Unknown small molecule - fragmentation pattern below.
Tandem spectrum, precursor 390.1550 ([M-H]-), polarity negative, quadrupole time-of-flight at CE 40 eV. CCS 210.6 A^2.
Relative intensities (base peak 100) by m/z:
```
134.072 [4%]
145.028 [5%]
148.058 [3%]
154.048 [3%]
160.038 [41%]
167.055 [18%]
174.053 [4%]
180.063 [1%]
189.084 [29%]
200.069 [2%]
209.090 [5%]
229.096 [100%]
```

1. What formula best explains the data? C19H20F3N5O
2. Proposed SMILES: O=C(Nc1cnc(C2CC2)nc1)N1CCN(c2ccc(C(F)(F)F)cc2)CC1
